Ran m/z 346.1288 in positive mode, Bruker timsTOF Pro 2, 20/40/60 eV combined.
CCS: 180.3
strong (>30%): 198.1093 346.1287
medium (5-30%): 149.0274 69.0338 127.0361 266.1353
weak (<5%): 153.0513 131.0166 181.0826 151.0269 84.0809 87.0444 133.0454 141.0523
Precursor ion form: [M+H]+
Exact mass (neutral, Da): 345.1210
Formula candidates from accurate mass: C16H19ClF3N3 (-1.3 ppm), C16H21F2NO3S (+1.5 ppm), C11H16F5N5O2 (-2.6 ppm), C14H20F5NOS (+8.5 ppm), C10H22Cl2FN7O (-9.2 ppm); 67 CHNOPSFCl formulas within 10 ppm
Formula: C16H21F2NO3S
Which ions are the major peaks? 198.1093 C11H14F2N+; 149.0274 C5H9O3S+; 69.0338 C4H5O+
Index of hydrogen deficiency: 6
SMILES: CC(CS(C)(=O)=O)C(=O)N1CCC(c2ccc(F)c(F)c2)CC1
Which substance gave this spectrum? 1-[4-(3,4-difluorophenyl)piperidin-1-yl]-3-methanesulfonyl-2-methylpropan-1-one
